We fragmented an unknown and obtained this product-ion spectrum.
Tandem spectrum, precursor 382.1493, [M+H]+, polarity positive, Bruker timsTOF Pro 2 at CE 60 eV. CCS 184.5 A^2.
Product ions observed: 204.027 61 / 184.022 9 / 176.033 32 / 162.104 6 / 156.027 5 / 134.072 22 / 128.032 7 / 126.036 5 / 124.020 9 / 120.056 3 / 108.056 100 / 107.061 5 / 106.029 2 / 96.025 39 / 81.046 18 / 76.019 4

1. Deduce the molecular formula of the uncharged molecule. C17H18F3N5O2
2. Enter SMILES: O=C(NC1CCN(c2cccnn2)CC1)c1cccnc1OCC(F)(F)F
